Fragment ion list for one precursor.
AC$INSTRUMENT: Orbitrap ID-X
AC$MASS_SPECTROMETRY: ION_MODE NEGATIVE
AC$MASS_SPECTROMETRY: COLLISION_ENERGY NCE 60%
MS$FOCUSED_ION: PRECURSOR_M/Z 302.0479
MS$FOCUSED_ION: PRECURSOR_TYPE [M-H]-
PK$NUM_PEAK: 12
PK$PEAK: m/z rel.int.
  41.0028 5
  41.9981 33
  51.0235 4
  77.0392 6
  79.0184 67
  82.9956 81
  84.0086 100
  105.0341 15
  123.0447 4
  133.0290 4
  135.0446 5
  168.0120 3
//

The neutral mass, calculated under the [M-H]- assumption, is 302.0479 + 1.0073 = 303.0552 Da.
26 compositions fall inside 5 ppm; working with C15H13NO4S (-4.5 ppm; RDBE 10).
Can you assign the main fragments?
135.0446 C8H7O2-, loss of C7H5NO2S
133.0290 C8H5O2-, loss of C7H7NO2S
105.0341 C7H5O-, loss of C8H7NO3S
84.0086 C3H2NO2-, loss of C12H10O2S
82.9956 C4H3S-, loss of C11H9NO4
79.0184 C5H3O-, loss of C10H9NO3S
51.0235 C4H3-, loss of C11H9NO4S
41.9981 CNO-, loss of C14H12O3S; cyanate
41.0028 C2HO-, loss of C13H11NO3S
Our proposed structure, O=C(NCC(O)c1ccc(-c2ccco2)o1)c1cccs1, matches the formula C15H13NO4S.
Record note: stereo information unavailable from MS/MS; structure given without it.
